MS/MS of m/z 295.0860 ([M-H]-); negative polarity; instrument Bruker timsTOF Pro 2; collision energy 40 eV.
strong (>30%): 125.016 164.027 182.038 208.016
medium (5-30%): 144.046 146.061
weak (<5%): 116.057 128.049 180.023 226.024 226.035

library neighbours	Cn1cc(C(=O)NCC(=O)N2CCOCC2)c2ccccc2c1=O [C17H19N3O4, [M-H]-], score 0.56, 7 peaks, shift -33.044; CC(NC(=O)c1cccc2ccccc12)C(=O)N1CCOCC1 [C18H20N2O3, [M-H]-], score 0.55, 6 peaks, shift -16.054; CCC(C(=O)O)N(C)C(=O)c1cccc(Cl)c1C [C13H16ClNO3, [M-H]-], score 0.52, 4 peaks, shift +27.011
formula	C14H17ClN2O3
fragments	208.016 C10H7ClNO2-; 182.038 C9H9ClNO-; 180.023 C9H7ClNO-; 164.027 C9H7ClN-; 146.061 C9H8NO-; 144.046 C9H6NO-; 125.016 C7H6Cl-
smiles	Cc1cc(C(=O)NCC(=O)N2CCOCC2)ccc1Cl
